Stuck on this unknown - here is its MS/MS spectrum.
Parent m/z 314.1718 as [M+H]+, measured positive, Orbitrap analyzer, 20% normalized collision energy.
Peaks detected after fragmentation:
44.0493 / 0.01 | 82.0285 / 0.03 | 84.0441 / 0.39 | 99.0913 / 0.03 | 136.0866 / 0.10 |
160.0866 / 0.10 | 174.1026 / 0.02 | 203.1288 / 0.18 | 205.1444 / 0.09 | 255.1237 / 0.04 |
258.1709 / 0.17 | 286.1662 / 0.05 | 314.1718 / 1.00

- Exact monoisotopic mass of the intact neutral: 313.1651
- Looking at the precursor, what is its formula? C15H20N7O+
- Assign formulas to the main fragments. 205.1444 C11H17N4+, 203.1288 C11H15N4+, 160.0866 C9H10N3+, 136.0866 C7H10N3+
- formula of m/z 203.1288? C11H15N4+
- To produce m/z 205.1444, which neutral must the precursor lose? C4H3N3O
- Determine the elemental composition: C15H19N7O
- RDBE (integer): 10
- Which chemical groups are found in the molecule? amide; aniline nitrogen; pyrrolidine; pyrimidine
- Tentative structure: Cc1ccnc(N2CC3CN(C(=O)c4cn(C)nn4)CC3C2)n1
